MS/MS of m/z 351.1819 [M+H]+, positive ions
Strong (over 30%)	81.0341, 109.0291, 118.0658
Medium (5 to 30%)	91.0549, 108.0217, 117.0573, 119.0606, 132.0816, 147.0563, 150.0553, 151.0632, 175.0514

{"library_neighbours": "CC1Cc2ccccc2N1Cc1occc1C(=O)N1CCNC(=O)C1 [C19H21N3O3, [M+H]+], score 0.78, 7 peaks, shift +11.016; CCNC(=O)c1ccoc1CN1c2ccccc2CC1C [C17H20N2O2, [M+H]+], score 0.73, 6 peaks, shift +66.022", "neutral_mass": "350.1743", "formula": "C20H22N4O2", "smiles": "CC1Cc2ccccc2N1Cc1occc1C(=O)NCCn1ccnc1", "instrument": "Bruker timsTOF Pro 2", "collision_energy": "60 eV", "ccs": "173.2"}
